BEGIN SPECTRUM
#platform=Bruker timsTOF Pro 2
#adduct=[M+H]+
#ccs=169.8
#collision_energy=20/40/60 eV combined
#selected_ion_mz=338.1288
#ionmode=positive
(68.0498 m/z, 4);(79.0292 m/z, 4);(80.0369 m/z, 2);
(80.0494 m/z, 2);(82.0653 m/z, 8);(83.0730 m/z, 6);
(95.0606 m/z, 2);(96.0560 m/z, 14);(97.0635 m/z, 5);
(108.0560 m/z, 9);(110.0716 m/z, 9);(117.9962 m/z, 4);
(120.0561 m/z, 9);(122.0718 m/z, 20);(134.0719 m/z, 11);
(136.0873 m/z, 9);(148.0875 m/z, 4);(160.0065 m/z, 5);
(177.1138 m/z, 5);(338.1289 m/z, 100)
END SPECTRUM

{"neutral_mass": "337.1209", "precursor_ion": "C14H20N5O3S+", "fragments": "134.0719 C7H8N3+, 122.0718 C6H8N3+, 110.0716 C5H8N3+, 108.0560 C5H6N3+, 96.0560 C4H6N3+", "formula": "C14H19N5O3S", "rdbe": "8", "groups": "aniline nitrogen; sulfonamide; pyrimidine", "smiles": "o1nc(C)c(S(=O)(=O)N2CCCN(c3ncccn3)CC2)c1C", "name": "1-[(3,5-dimethyl-1,2-oxazol-4-yl)sulfonyl]-4-(pyrimidin-2-yl)-1,4-diazepane"}
